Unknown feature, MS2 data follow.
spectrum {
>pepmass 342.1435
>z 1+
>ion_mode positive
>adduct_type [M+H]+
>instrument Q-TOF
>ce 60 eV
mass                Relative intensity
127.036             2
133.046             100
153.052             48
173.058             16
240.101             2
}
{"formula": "C16H18F3N3O2", "smiles": "Cc1noc(C2CC(O)CN2CCc2cccc(C(F)(F)F)c2)n1"}
